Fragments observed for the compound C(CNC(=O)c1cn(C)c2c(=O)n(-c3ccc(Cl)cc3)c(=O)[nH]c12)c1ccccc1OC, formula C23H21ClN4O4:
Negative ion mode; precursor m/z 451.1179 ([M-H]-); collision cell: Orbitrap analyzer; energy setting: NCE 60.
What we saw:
41.9983 (27), 93.0456 (9), 106.0172 (14), 106.0424 (13), 119.0501 (10), 121.0407 (100), 135.0562 (10), 136.0516 (35), 138.0673 (11), 148.0149 (10), 149.0231 (96), 151.9907 (8), 164.0466 (85), 272.1426 (8), 274.0395 (31), 283.0969 (60), 298.1195 (10), 304.0142 (15), 317.0442 (18)
